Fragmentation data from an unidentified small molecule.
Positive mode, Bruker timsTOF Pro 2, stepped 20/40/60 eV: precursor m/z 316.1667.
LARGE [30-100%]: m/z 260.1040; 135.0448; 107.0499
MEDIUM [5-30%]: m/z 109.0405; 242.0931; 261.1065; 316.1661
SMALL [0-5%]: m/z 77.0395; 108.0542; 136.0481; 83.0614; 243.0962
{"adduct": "[M+H]+", "diagnostic_ions": "77.0395 = phenyl", "formula": "C17H21N3O3", "rdbe": "9", "smiles": "Cc1nn(C(C)(C)C)cc1C(=O)NCc1ccc(C(=O)O)cc1", "name": "4-{[(1-tert-butyl-3-methyl-1H-pyrazol-4-yl)formamido]methyl}benzoic acid"}
